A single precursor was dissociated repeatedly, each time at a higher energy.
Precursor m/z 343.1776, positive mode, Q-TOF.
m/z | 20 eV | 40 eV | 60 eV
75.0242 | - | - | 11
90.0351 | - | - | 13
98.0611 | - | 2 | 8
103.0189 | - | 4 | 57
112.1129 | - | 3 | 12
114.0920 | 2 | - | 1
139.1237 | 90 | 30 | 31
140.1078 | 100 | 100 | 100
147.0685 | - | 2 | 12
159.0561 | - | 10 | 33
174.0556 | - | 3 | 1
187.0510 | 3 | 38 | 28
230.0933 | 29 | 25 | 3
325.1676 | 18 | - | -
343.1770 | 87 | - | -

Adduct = [M+H]+
Fragments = 325.1676 C18H21N4O2+, 230.0933 C12H12N3O2+, 187.0510 C10H7N2O2+, 159.0561 C9H7N2O+, 140.1078 C8H14NO+, 139.1237 C8H15N2+, 112.1129 C7H14N+, 103.0189 C7H3O+
Formula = C18H22N4O3
Smiles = Cc1noc(-c2ccc(C(=O)NCCN3CCCCCC3=O)cc2)n1
